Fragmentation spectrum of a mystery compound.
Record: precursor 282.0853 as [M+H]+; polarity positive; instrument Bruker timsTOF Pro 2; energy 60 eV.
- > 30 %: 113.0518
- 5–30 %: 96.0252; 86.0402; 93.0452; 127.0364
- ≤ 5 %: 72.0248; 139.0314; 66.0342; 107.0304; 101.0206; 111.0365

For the [M+H]+ case the neutral comes to 282.0853 - 1.0073 = 281.0780 Da.
Taking C13H10F3N3O from the 32 candidates at 10 ppm (+1.5 ppm error, RDBE 9).
Peak-by-peak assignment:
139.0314 C6H4FN2O+, loss of C7H7F2N
93.0452 C5H5N2+, loss of C8H6F3NO
Cleaved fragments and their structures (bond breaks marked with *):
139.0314 *C(=O)Nc1ccncc1F
93.0452 *Nc1ccncc1*
Top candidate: 3-[(2,5-difluorophenyl)methyl]-1-(3-fluoropyridin-4-yl)urea, C13H10F3N3O, SMILES O=C(NCc1cc(F)ccc1F)Nc1ccncc1F
